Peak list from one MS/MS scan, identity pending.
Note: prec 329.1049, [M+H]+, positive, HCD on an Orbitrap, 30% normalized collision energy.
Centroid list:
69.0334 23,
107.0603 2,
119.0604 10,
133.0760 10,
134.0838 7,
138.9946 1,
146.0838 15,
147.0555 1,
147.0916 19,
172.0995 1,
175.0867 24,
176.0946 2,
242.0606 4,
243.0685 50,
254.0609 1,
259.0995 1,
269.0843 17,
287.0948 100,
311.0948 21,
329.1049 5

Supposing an [M+H]+ ion, M works out to 329.1049 - 1.0073 = 328.0976 Da.
My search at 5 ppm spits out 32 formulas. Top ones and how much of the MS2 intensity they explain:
C17H17N2O3P -0.2 ppm, 99%
C18H17ClN2O2 -0.7 ppm, 100%
C16H13FN4O3 +1.4 ppm, 93%
C13H14F2N4O4 -2.1 ppm, 100%
No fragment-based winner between C18H17ClN2O2 and C13H14F2N4O4; C18H17ClN2O2 is assigned (-0.7 ppm, RDBE 11).
Formulas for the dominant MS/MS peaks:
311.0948 C18H16ClN2O+, loss of water (H2O)
287.0948 C16H16ClN2O+, loss of C2H2O
269.0843 C16H14ClN2+, loss of C2H4O2
243.0685 C14H12ClN2+, loss of C4H6O2
175.0867 C10H11N2O+, loss of C8H7ClO
147.0916 C9H11N2+, loss of C9H7ClO2
69.0334 C4H5O+, loss of C14H13ClN2O
Here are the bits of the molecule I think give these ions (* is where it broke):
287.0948 *Nc1ccccc1N(C(=O)Cc1ccc(Cl)cc1)C(*)C
175.0867 *N1c2ccccc2NC(=O)CC1C
69.0334 *C(=O)CC(*)C
Conclusion: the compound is CC1CC(=O)Nc2ccccc2N1C(=O)Cc1ccc(Cl)cc1, formula C18H17ClN2O2.
